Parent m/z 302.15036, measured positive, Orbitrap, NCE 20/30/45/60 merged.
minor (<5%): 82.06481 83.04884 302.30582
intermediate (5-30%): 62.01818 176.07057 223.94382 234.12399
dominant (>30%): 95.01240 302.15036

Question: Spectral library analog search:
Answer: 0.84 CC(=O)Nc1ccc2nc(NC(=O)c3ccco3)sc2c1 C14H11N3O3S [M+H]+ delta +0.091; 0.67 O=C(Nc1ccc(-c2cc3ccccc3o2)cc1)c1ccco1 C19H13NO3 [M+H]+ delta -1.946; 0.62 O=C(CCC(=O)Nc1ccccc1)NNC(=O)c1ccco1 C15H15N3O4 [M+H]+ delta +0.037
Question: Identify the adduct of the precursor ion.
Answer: [M+H]+
Question: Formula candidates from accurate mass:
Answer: C8H21ClFN7O2 (+0.5 ppm), C9H25ClN5O2P (-1.2 ppm), C16H19N3O3 (+1.5 ppm), C13H20FN3O4 (-2.3 ppm), C8H23N5O5S (+3.6 ppm); 16 CHNOPSFCl formulas within 5 ppm
Question: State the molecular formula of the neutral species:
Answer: C16H19N3O3
Question: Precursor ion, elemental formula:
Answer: C16H20N3O3+
Question: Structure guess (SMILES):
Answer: O=C(c1ccco1)N1CCC(Cc2nc(C3CC3)no2)CC1
